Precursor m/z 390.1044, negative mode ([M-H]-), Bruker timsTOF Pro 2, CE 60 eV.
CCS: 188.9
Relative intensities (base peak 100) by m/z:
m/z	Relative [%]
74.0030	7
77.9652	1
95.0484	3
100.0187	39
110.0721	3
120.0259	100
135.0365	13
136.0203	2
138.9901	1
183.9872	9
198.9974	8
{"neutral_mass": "391.1114", "formula": "C17H18FN5O3S", "smiles": "Cc1cc(N2CCCC(NS(=O)(=O)c3ccc(F)cc3C#N)C2=O)n(C)n1"}
